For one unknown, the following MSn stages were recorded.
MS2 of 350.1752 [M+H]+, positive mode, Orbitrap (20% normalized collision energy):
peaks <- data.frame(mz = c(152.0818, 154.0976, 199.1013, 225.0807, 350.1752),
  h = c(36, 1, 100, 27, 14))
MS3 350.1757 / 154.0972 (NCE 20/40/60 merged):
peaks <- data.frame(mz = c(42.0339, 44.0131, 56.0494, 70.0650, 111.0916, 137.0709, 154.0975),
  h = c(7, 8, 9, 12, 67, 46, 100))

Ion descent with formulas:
C15H24N7OS+, minus C8H12N4S gives C7H12N3O+
Formula	C15H23N7OS
Smiles	CCc1nsc(N2CCN(C(=O)Nc3cn(C)nc3CC)CC2)n1
